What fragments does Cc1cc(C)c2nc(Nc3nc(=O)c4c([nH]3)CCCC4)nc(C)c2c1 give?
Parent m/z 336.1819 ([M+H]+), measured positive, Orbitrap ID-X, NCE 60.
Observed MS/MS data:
213.1132 <999>
188.1180 <701>
189.1021 <602>
171.0916 <430>
124.0755 <289>
336.1812 <173>
214.0972 <137>
149.0708 <121>
291.1602 <102>
96.0807 <77>
266.1648 <75>
144.0806 <72>
79.0541 <69>
238.1336 <47>
308.1510 <39>
94.0648 <35>
187.1100 <27>
